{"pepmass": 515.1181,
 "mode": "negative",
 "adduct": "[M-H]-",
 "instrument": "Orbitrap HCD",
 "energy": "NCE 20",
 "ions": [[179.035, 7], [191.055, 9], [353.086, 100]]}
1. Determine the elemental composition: C25H24O12
2. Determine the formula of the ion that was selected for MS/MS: C25H23O12-
3. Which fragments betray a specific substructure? 191.055 = quinate, 179.035 = caffeate
4. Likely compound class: Alcohols and polyols
5. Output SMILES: O=C(C=Cc1ccc(O)c(O)c1)OC1CC(O)(C(=O)O)CC(OC(=O)C=Cc2ccc(O)c(O)c2)C1O
6. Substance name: Dicaffeoylquinic acid
